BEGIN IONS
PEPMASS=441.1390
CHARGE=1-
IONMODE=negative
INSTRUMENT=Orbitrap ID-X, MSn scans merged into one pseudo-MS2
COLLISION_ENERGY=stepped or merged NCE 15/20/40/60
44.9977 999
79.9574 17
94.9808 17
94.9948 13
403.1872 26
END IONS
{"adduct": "[M+HCOO]-", "formula": "C18H19F3N4O3", "groups": "amide; benzene ring; piperidine; trifluoromethyl", "smiles": "C(F)(F)(F)c1nc(-c2ccc(C(=O)N3CCC(CNC(C)=O)CC3)cc2)no1"}
